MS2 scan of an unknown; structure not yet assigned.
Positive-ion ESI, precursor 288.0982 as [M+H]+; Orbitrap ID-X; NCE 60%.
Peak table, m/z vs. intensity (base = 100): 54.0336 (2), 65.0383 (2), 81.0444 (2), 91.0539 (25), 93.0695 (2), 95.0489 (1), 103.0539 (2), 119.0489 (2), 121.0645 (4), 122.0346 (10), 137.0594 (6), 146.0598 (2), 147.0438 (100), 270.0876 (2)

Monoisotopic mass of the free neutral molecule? 287.0906. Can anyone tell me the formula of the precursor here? C14H14N3O4+. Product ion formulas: 147.0438 C9H7O2+, 122.0346 C5H4N3O+, 121.0645 C8H9O+, 91.0539 C7H7+. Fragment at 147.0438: C9H7O2+. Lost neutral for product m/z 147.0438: C5H7N3O2. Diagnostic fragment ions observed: 91.0539 = benzyl/tropylium. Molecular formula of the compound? C14H13N3O4. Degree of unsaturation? 10. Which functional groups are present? carboxylic acid; amide; benzene ring; pyrazole. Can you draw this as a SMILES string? O=C(O)Cn1ccc(NC(=O)c2ccc3c(c2)CCO3)n1.
